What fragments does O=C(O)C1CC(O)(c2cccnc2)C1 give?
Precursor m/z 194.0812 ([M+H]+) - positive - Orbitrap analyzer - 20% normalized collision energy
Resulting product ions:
mz	Height
122.0597	0.618
148.0754	0.052
176.0706	0.073
194.0811	1.000
